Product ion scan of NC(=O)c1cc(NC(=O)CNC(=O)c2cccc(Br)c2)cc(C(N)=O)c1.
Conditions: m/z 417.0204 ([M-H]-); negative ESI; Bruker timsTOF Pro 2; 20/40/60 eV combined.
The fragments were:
strong (>30%): 417.020 178.062 237.951
medium (5-30%): 193.962 78.919
CCS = 196.1
